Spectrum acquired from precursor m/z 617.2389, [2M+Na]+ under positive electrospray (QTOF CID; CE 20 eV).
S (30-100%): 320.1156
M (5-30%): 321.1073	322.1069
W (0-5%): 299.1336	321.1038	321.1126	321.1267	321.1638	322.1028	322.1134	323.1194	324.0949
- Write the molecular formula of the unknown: C14H20ClN3O2
